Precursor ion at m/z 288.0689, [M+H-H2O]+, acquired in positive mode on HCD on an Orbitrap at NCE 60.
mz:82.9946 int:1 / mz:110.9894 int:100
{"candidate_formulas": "C15H15NO4S (0.0 ppm), C18H12ClN3 (+0.7 ppm), C15H13ClFN3O (-3.0 ppm); 28 CHNOPSFCl formulas within 5 ppm", "formula": "C15H15NO4S", "smiles": "CC(O)(CNC(=O)c1cccs1)c1ccc2c(c1)OCO2"}
